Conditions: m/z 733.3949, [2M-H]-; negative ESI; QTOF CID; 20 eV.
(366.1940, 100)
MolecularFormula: C20H25N5O2.
